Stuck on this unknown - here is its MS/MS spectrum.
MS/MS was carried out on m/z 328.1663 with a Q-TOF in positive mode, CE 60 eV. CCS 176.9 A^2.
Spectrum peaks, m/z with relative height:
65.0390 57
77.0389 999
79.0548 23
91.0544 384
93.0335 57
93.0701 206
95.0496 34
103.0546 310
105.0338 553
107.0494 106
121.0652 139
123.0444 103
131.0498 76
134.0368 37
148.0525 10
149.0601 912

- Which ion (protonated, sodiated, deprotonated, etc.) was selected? [M+H]+
- Which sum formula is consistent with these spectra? C18H21N3O3
- Best-matching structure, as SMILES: CCOc1ncnc2c1CN(Cc1cccc3c1OCCO3)CC2
